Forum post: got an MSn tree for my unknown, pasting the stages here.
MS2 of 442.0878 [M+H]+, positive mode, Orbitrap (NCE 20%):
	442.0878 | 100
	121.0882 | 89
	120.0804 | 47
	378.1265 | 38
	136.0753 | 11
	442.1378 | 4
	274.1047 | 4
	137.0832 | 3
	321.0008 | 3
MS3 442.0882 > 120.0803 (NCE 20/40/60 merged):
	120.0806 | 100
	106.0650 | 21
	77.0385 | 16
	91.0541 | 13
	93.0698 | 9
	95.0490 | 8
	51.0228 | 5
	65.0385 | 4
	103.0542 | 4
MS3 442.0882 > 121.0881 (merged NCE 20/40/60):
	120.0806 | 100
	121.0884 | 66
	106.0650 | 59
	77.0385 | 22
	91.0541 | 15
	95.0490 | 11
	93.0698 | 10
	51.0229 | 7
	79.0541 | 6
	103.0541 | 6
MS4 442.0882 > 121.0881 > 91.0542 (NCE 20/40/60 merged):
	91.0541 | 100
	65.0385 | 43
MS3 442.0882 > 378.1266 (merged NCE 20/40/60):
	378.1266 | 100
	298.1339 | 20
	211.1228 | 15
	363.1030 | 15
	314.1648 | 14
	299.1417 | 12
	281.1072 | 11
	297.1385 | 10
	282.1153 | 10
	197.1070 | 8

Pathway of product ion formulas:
C21H20N3O4S2+ -(C13H10N2O4S2)-> C8H10N+
C21H20N3O4S2+ -(C13H9N2O4S2)-> C8H11N+ -(CH4N)-> C7H7+
C21H20N3O4S2+ -(O2S)-> C21H20N3O2S+
Formula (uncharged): C21H19N3O4S2. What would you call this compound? N-(2,5-dimethylphenyl)-4-[(1,1-dioxido-1,2-benzisothiazol-3-yl)amino]benzenesulfonamide. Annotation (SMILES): c1cc(S(=O)(=O)Nc2cc(C)ccc2C)ccc1NC1=NS(=O)(=O)c2ccccc21.
